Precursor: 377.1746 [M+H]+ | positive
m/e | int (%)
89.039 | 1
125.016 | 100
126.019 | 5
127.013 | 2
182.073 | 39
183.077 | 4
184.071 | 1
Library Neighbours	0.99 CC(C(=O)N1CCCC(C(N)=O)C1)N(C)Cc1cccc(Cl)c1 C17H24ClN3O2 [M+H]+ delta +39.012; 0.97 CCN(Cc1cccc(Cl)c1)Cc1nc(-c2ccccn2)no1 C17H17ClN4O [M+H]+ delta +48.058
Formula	C19H25ClN4O2
Fragments	182.073 C10H13ClN+; 125.016 C7H6Cl+
Diagnostic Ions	125.016 = chlorobenzyl
Smiles	CCN(CC(=O)N1CCCC(c2nc(C)no2)C1)Cc1ccccc1Cl
Instrument	Bruker timsTOF Pro 2
Collision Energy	40 eV
Ccs	186.2
